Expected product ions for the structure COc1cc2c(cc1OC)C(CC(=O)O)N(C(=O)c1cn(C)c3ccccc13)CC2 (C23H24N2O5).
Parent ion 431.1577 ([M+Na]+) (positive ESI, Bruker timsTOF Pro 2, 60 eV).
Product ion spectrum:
- > 30 %: 158.0601 [C10H8NO+]
- 5–30 %: 192.1041 [C11H14NO2+] 77.0382 [C6H5+]
- ≤ 5 %: 148.0786 [C9H10NO+] 131.0686 130.0646 177.0791 [C10H11NO2+] 131.0748 [C9H9N+] 128.0446 159.0689 [C10H9NO+] 186.0209 137.1087 176.0716 [C10H10NO2+] 178.0777
Ion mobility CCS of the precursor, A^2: 213.5
